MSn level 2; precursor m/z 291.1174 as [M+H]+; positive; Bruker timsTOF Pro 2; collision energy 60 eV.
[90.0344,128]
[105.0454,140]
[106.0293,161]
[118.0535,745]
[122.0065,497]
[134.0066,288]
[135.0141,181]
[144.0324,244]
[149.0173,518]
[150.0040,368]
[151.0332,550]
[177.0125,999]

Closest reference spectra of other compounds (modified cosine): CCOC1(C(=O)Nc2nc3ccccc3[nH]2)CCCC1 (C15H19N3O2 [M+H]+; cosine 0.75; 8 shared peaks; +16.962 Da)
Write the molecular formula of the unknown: C15H18N2O2S
In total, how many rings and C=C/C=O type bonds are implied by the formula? 8
What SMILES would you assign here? C1(O)(CC(=O)Nc2ccc3sncc3c2)CCCCC1
